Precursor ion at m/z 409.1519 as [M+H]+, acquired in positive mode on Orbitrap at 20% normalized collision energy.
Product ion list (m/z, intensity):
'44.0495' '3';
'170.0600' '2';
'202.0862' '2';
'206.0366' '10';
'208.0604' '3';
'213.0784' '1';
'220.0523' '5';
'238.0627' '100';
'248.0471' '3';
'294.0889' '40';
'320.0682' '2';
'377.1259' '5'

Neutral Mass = 408.1452
Candidate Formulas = C13H28Cl2F2N6S (+1.2 ppm), C20H25ClN2O5 (-1.4 ppm), C19H25FN4OS2 (-1.9 ppm); 82 CHNOPSFCl formulas within 5 ppm
Formula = C20H25ClN2O5
Class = Pyridines and derivatives / Hydropyridines
Smiles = C(OCCN)C1=C(C(=O)OCC)C(c2ccccc2Cl)C(C(=O)OC)=C(C)N1
Name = Levamlodipine
